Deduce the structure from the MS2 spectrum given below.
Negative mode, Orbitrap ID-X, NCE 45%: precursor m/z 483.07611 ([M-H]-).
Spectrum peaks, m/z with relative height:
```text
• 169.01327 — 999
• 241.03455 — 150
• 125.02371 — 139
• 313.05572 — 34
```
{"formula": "C20H20O14", "smiles": "O=C(OCC1OC(O)C(O)(COC(=O)c2cc(O)c(O)c(O)c2)C1O)c1cc(O)c(O)c(O)c1", "name": "Hamamelitannin", "reported_from": "Hamamelis virginiana, Castanea crenata"}
